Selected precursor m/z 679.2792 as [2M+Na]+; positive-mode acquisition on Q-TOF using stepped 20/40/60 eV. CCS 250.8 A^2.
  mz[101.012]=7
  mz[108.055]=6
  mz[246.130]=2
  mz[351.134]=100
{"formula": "C16H17FN6O", "fragments": "351.134 C16H17FN6NaO+", "name": "N-[(3-fluorophenyl)methyl]-N-[(oxolan-2-yl)methyl]-[1,2,3,4]tetrazolo[1,5-b]pyridazin-6-amine", "smiles": "Fc1cccc(CN(CC2CCCO2)c2ccc3nnnn3n2)c1"}
